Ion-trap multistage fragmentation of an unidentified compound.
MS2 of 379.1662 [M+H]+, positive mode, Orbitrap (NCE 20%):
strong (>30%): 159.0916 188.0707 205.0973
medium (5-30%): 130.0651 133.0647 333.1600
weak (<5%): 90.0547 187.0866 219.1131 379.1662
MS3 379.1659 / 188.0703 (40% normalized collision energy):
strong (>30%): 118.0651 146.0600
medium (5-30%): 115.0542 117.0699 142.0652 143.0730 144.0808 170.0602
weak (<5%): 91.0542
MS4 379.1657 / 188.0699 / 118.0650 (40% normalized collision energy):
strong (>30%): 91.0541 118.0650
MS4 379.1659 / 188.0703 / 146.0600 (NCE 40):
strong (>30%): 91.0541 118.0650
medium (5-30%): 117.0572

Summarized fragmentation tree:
C22H23N2O4+, minus C11H13NO2 gives C11H10NO2+, minus C3H2O2 gives C8H8N+
C22H23N2O4+, minus C11H13NO2 gives C11H10NO2+, minus C2H2O gives C9H8NO+
Formula: C22H22N2O4
Smiles: O=C(CCc1ccc2c(c1)CCO2)NC(Cc1c[nH]c2ccccc12)C(=O)O
